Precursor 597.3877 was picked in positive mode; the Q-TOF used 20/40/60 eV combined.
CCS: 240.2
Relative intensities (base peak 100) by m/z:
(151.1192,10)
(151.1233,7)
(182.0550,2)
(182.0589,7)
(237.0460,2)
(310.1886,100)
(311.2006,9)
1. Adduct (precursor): [2M+Na]+
2. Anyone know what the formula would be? C17H25N3O
3. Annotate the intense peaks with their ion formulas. 310.1886 C17H25N3NaO+, 182.0589 C12H8NO+, 151.1233 C9H15N2+
4. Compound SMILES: CN(C)C1CCCN(C(=O)NC2CCc3ccccc32)C1
